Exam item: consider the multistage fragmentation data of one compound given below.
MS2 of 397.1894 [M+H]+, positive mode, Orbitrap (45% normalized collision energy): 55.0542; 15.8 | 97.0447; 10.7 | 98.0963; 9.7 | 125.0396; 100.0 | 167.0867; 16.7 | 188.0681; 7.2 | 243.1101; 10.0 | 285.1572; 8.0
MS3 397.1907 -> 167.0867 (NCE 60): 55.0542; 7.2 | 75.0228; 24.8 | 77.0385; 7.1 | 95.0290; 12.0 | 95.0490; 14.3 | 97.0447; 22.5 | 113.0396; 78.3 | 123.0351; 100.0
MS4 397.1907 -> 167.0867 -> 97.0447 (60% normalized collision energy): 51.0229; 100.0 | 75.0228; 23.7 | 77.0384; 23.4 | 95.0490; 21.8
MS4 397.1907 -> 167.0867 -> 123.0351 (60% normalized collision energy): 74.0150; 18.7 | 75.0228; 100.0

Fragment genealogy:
C21H25F4N2O+ -(C11H13F3N2)-> C10H12FO+ -(C4H6O)-> C6H6F+
What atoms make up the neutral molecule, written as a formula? C21H24F4N2O
Exam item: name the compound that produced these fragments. 1-[4-(4-fluorophenoxy)butyl]-4-[3-(trifluoromethyl)phenyl]piperazine
Which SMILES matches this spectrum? Fc1ccc(OCCCCN2CCN(c3cccc(C(F)(F)F)c3)CC2)cc1
